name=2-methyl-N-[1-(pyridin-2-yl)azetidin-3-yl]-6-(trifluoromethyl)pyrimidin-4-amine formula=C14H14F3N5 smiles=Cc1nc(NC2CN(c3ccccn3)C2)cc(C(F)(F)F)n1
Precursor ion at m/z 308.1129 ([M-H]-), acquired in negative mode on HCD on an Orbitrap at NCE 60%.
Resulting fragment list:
175.0477, 999 [C7H6F3N2-]; 93.0451, 741 [C5H5N2-]; 202.0585, 250 [C8H7F3N3-]; 200.0429, 149 [C8H5F3N3-]; 176.0430, 139 [C6H5F3N3-]; 142.0401, 66 [C8H4N3-]; 149.0322, 61 [C5H4F3N2-]; 65.0138, 36
